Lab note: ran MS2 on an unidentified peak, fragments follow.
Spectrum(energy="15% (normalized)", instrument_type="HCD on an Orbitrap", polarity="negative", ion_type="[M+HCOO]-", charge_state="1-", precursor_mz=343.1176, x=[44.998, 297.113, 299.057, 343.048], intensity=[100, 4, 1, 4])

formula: C13H19ClN4O2
smiles: O=C(NC1CC(Cn2cc(Cl)cn2)CC1O)N1CCC1
